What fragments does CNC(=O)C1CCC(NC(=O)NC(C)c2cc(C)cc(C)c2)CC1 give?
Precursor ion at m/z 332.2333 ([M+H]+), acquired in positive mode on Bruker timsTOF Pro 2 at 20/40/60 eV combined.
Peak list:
strong (>30%): 126.092 [C7H12NO+] 133.102 [C10H13+] 140.108 [C8H14NO+] 157.134 [C8H17N2O+] 183.114 [C9H15N2O2+]
medium (5-30%): 83.086 [C6H11+] 105.070 [C8H9+] 131.086 [C10H11+]
